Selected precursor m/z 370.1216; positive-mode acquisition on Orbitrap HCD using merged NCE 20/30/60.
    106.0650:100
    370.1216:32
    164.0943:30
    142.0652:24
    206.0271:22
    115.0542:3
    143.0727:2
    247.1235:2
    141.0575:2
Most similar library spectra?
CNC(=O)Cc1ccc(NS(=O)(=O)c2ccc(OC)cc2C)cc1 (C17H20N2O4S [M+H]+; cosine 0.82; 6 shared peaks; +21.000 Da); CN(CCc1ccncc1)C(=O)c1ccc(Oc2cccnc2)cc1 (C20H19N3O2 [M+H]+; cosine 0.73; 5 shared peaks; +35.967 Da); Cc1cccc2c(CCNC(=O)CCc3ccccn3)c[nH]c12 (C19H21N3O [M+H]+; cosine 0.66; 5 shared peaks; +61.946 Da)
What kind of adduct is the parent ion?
[M+H]+
Based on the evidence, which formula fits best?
C19H19N3O3S
Precursor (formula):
C19H20N3O3S+
Propose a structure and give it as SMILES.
CNC(=O)Cc1ccc(NS(=O)(=O)c2c(C)ccc3cccnc23)cc1
